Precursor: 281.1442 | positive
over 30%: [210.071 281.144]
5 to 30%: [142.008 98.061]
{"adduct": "[M+H]+", "formula": "C13H20N4OS", "smiles": "C=CCN(C)C(=O)Nc1nnc(CC2CCCC2)s1", "instrument": "Bruker timsTOF Pro 2", "collision_energy": "stepped 20/40/60 eV"}
